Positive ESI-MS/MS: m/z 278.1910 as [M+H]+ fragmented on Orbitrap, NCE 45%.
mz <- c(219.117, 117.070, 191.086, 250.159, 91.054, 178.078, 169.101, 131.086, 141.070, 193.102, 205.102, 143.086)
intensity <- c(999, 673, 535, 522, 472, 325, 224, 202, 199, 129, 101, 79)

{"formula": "C20H23N", "fragments": "250.159 C18H20N+, 219.117 C17H15+, 191.086 C15H11+, 178.078 C14H10+, 169.101 C13H13+, 131.086 C10H11+, 117.070 C9H9+, 91.054 C7H7+", "neutral_losses": "C2H4 (ethylene) to 250.159", "name": "maprotiline", "smiles": "CNCCCC12CCC(c3ccccc31)c1ccccc12"}
